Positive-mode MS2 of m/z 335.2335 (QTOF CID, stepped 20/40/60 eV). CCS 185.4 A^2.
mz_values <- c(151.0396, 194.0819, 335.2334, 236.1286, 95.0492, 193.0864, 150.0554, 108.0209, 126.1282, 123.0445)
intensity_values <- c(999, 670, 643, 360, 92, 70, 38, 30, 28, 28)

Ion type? [M+H]+. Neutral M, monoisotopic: 334.2256. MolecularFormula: C19H30N2O3. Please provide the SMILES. COc1ccc(C(=O)NCCN2CCCCC2C)c(OC(C)C)c1.
